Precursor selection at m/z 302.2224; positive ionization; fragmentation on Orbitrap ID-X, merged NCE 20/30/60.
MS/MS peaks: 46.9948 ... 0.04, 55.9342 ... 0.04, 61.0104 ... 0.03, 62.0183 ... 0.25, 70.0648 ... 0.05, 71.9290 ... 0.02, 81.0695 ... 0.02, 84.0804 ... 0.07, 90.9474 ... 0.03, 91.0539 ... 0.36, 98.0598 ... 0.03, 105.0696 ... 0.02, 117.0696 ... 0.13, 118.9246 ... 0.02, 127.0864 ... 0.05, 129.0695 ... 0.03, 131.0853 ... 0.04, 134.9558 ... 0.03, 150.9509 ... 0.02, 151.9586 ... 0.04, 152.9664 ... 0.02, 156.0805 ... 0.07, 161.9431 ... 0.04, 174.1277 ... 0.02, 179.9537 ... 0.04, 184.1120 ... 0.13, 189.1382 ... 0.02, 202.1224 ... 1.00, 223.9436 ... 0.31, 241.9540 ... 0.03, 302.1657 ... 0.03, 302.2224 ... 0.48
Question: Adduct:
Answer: [M+H]+
Question: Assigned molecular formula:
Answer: C18H27N3O
Question: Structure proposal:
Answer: CN1CCN(C(=O)N2CCCCC(c3ccccc3)C2)CC1
